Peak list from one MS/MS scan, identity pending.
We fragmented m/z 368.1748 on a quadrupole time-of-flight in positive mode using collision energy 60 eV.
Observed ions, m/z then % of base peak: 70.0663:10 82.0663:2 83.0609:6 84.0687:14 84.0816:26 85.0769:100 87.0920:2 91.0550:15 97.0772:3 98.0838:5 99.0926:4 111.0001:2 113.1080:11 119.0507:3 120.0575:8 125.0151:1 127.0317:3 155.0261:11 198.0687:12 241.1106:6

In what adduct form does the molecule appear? [M+H]+
Which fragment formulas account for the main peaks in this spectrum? 91.0550 C7H7+, 85.0769 C4H9N2+, 84.0816 C5H10N+
Determine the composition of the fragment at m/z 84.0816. C5H10N+
The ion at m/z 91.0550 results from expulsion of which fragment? C11H20ClN3O3
What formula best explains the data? C18H26ClN3O3
Calculate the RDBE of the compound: 7
Identify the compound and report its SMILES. c1(OCCN2CCN(C(=O)NC3CCOCC3)CC2)ccccc1Cl
